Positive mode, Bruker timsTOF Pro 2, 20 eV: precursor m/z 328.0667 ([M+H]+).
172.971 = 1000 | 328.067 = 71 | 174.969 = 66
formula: C13H18BrN3O2
groups: urea; pyridine; aryl bromide
smiles: CCC1(NC(=O)Nc2ccncc2Br)CCOCC1
